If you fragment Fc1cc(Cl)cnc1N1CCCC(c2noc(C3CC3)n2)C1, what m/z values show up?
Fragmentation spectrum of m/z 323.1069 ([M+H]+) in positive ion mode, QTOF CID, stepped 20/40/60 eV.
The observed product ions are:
323.108 1.00 C15H17ClFN4O+
255.082 0.18 C11H13ClFN4+
238.055 0.48
213.060 0.09 C10H11ClFN2+
211.036 0.03
210.024 0.17
185.028 0.10 C8H7ClFN2+
183.013 0.03 C8H5ClFN2+
171.013 0.02 C7H5ClFN2+
159.013 0.08 C6H5ClFN2+
156.998 0.03 C6H3ClFN2+
129.986 0.10 C5H2ClFN+
109.077 0.04
